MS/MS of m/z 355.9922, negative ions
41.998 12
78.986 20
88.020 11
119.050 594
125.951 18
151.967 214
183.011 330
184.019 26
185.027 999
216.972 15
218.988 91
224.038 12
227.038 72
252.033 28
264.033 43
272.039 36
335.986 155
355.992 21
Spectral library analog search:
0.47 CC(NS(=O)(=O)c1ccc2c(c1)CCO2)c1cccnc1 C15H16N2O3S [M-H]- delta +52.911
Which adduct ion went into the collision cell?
[M-H]-
exact_mass_neutral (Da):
357.0005
So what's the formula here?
C12H14Cl2FNO4S
Interpreted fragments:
335.986 C12H12Cl2NO4S-; 227.038 C10H11O4S-; 185.027 C8H9O3S-; 183.011 C8H7O3S-; 151.967 C4H4Cl2NO-
Identify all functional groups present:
amide; sulfone; alcohol; benzene ring
State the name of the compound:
Florfenicol
Enter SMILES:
CS(=O)(=O)c1ccc(C(O)C(CF)NC(=O)C(Cl)Cl)cc1
Which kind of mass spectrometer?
Orbitrap ID-X
Collision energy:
NCE 20%
